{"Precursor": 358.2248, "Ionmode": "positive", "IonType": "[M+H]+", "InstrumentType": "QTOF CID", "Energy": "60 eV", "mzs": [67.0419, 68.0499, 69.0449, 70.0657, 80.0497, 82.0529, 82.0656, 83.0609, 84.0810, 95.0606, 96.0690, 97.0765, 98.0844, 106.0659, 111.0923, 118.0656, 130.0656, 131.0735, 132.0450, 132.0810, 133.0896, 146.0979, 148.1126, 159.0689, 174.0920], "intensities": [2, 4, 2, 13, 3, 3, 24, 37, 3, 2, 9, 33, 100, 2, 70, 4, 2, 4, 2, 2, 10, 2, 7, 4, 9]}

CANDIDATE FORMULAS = C19H27N5O2 (+2.9 ppm), C13H29F2N5O4 (-3.5 ppm), C16H28F5N3 (-7.9 ppm); 29 CHNOPSFCl formulas within 10 ppm
FORMULA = C19H27N5O2
SMILES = Cc1noc(CN2CCN(CC(=O)Nc3ccccc3C(C)C)CC2)n1
